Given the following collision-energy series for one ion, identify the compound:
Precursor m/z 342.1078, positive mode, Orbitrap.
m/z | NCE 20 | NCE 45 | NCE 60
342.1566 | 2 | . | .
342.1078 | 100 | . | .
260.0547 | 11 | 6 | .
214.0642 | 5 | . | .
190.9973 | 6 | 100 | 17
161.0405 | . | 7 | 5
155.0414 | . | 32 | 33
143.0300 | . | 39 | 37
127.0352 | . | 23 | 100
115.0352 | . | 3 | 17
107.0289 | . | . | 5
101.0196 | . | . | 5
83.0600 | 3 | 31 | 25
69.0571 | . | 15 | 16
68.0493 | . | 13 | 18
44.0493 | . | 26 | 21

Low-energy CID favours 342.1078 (C15H18F2N3O2S+), whereas high-energy CID favours 127.0352 (C7H5F2+).
Adduct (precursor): [M+H]+. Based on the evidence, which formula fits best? C15H17F2N3O2S. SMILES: Cc1cnn(C2CCN(S(=O)(=O)c3cc(F)c(C)cc3F)C2)c1.
